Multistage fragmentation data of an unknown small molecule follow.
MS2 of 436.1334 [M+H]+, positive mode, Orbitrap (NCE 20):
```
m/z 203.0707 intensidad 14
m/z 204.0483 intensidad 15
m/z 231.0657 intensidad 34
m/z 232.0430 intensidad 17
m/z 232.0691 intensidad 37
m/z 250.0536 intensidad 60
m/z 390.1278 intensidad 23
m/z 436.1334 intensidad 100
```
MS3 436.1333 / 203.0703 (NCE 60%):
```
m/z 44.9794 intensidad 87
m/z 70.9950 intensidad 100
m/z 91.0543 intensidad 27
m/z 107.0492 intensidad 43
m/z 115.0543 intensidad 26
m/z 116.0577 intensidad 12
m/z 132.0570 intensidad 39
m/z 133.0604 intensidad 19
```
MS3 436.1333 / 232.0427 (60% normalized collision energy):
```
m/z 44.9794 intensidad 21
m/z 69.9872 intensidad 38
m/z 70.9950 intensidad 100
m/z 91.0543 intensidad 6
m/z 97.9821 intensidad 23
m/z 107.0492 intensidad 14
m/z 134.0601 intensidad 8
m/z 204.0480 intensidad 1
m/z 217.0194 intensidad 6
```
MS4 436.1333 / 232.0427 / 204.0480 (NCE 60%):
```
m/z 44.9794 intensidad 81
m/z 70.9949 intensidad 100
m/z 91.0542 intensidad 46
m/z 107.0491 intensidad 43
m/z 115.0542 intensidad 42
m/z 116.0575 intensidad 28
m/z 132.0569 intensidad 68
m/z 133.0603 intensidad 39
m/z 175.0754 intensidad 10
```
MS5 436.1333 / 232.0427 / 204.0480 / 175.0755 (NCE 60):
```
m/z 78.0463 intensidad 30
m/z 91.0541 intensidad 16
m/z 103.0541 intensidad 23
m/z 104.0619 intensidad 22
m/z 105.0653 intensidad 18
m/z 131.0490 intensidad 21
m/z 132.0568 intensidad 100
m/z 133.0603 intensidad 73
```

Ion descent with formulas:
C23H22N3O4S+, minus C11H12N2O2 gives C12H10NO2S+, minus CO gives C11H10NOS+
1. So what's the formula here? C23H21N3O4S
2. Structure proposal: COc1ccccc1-c1nc(CC(=O)NC(Cc2c[nH]c3ccccc23)C(=O)O)cs1
